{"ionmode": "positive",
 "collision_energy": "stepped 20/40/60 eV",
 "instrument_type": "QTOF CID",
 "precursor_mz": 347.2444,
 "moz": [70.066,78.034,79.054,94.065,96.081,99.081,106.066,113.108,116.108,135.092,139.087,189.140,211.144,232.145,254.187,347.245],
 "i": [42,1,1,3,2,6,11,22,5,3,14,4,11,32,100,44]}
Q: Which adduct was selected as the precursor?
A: [M+H]+
Q: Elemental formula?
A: C19H30N4O2
Q: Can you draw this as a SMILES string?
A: CC(NC(=O)NC1CCN(CCc2ccncc2)CC1)C1CCCO1
Q: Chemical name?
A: 3-[1-(oxolan-2-yl)ethyl]-1-{1-[2-(pyridin-4-yl)ethyl]piperidin-4-yl}urea
